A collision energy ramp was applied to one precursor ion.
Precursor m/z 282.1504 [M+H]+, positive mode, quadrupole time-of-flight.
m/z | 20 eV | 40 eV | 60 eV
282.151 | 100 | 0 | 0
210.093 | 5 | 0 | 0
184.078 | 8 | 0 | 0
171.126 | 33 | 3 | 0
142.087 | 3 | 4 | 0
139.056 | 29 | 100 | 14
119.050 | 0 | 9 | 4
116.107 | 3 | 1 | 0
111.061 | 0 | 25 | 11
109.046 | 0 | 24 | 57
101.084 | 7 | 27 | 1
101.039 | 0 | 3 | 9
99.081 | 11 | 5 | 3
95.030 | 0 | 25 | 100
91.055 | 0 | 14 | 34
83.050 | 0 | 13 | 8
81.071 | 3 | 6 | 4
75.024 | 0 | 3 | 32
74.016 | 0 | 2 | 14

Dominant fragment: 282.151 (C15H21FNO3+) at low energy, 95.030 (C6H4F+) at high energy.
Which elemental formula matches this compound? C15H20FNO3. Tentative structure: CC(Oc1cccc(F)c1)C(=O)NC(C)C1CCOC1. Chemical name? 2-(3-fluorophenoxy)-N-[1-(oxolan-3-yl)ethyl]propanamide.
